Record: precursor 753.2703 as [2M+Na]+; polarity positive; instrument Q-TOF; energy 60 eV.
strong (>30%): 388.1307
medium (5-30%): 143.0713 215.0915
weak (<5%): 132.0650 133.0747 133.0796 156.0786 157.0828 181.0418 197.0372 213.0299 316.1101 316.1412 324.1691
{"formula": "C17H23N3O4S", "fragments": "156.0786 C9H11NNa+, 133.0747 C6H10N2Na+", "smiles": "OC(=O)CCN(c1cc(C)cc(C)c1)S(=O)(=O)c1cn(CC)c(C)n1"}
